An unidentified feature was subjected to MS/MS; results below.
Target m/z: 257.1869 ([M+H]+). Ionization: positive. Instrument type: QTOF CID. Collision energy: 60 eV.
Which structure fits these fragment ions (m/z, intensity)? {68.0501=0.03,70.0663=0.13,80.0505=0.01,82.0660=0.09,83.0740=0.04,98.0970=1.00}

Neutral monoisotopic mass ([M+H]+): 257.1869 - 1.0073 = 256.1796 Da
Taking C13H24N2O3 from the 3 candidates at 10 ppm (+3.6 ppm error, RDBE 3).
What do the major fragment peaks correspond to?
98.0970 C6H12N+, loss of C7H13NO3
83.0740 C5H9N+, loss of C8H16NO3
82.0660 C5H8N+, loss of C8H17NO3
70.0663 C4H8N+, loss of C9H17NO3; pyrrolinium (proline/pyrrolidine immonium)
Our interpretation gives 2-[cyclopropyl(ethyl)amino]-1-[(2S,4R)-2-(hydroxymethyl)-4-methoxypyrrolidin-1-yl]ethan-1-one (C13H24N2O3): C1(CO)CC(OC)CN1C(=O)CN(CC)C1CC1
